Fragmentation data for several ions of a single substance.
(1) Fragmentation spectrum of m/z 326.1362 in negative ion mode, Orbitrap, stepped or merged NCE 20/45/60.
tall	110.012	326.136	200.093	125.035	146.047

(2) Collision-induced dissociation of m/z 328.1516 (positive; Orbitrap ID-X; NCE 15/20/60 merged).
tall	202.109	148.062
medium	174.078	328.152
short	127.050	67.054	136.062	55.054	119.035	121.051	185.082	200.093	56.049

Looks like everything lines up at 327.1435 from 326.1362 as [M-H]-; 327.1443 from 328.1516 as [M+H]+ neutral.
Proposed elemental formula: C15H17N7O2. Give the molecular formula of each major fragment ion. from the [M+H]+ precursor, 202.109 C10H12N5+; 174.078 C8H8N5+; 148.062 C6H6N5+; 127.050 C5H7N2O2+. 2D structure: COc1cnc(OC2CCN(c3ncnc4nc[nH]c34)CC2)nc1.
